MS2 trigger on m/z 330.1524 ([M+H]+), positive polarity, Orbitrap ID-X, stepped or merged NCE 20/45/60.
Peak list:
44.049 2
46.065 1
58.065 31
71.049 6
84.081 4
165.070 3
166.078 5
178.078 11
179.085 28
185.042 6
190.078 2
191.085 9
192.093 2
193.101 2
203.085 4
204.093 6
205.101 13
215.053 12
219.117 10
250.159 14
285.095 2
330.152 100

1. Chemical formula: C19H23NO2S
2. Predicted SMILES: c12ccccc1CS(=O)(=O)C(CCCN(C)C)c1ccccc1-2
